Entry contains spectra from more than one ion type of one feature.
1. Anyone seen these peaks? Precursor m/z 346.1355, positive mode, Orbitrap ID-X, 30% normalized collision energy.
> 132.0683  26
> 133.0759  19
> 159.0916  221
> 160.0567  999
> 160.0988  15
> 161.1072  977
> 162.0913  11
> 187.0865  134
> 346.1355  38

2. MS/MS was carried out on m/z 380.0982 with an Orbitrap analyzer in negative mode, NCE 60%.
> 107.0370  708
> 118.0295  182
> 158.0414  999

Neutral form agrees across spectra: 345.1282 from 346.1355 as [M+H]+; 345.1288 from 380.0982 as [M+Cl]-.
- Which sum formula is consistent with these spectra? C18H17F2N3O2
- Fragment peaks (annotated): from the [M+H]+ precursor, 187.0865 C11H11N2O+; 161.1072 C10H13N2+; 160.0567 C7H8F2NO+; 159.0916 C10H11N2+
- What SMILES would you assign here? CCn1cc(NC(=O)Nc2ccc(OC(F)F)cc2)c2ccccc21
